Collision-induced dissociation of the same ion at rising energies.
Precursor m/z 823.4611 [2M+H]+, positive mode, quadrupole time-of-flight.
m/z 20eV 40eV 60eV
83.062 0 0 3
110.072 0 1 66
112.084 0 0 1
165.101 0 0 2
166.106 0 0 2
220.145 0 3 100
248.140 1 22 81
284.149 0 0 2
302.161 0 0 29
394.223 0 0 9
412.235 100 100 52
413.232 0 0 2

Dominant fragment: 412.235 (C22H30N5O3+) at low energy, 220.145 (C12H18N3O+) at high energy.
- Give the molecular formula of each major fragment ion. 412.235 C22H30N5O3+, 302.161 C15H20N5O2+, 248.140 C13H18N3O2+, 220.145 C12H18N3O+, 110.072 C5H8N3+
- Formula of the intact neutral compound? C22H29N5O3
- What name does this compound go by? 3-{[(2S)-2-(cyclohexylformamido)-3-(1H-imidazol-4-yl)propanamido]methyl}-N-methylbenzamide
- Structure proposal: CNC(=O)c1cccc(CNC(=O)C(Cc2c[nH]cn2)NC(=O)C2CCCCC2)c1
